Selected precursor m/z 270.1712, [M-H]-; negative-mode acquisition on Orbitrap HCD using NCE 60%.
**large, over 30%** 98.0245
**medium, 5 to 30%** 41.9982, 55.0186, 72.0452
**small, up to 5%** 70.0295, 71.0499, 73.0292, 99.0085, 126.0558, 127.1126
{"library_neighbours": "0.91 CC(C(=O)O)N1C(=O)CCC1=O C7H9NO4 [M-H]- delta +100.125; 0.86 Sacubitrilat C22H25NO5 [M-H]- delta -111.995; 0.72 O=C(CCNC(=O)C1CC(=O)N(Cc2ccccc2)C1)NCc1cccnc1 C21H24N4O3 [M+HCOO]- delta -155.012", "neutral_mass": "271.1784", "formula": "C14H25NO4", "fragments": "126.0558 C6H8NO2-; 98.0245 C4H4NO2-; 72.0452 C3H6NO-; 55.0186 C3H3O-; 41.9982 CNO-", "class": "Lipids and lipid-like molecules > Fatty Acyls > Fatty amides", "smiles": "CCCCCCCC(=O)C(C)NC(=O)CCC(=O)O"}
